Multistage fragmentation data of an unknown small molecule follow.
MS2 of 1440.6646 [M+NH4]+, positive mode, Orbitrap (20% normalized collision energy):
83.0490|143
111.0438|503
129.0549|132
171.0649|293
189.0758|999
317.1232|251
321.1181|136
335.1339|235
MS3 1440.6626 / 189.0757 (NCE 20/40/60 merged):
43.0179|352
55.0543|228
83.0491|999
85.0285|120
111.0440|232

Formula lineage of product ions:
C66H106NO33+, minus C58H93NO28 gives C8H13O5+
FORMULA	C66H102O33
NP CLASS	Terpenoids / Triterpenoids
SMILES	CC(=O)OC1C(C)OC(OC(=O)C23CCC(C)(C)CC2C2=CCC4C5(C)CCC(OC6OC(C(=O)O)C(O)C(O)C6OC6OC(CO)C(O)C(O)C6O)C(C)(C=O)C5CCC4(C)C2(C)CC3O)C(OC2OC(C)C(OC3OCC(O)C(O)C3O)C(O)C2O)C1OC1OC(CO)C(O)C1O
MAIN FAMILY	Caryophyllaceae
